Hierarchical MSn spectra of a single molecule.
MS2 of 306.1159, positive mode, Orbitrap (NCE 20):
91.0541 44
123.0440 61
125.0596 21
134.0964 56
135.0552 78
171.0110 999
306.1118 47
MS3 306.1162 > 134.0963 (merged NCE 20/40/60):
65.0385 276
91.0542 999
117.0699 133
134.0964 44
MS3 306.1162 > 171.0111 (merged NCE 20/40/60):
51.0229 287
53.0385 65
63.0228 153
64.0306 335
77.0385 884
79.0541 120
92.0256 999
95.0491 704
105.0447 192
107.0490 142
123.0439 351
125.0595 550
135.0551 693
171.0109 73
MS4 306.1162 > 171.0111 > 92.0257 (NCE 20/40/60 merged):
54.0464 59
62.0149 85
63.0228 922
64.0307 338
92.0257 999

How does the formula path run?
C16H20NO3S+ -(C7H8O3S)-> C9H12N+
C16H20NO3S+ -(C9H13N)-> C7H7O3S+ -(CH3O2S)-> C6H4O+
adduct	[M+H]+
formula	C16H19NO3S
smiles	COc1ccc(S(=O)(=O)NCCCc2ccccc2)cc1
name	4-methoxy-N-(3-phenylpropyl)benzenesulfonamide
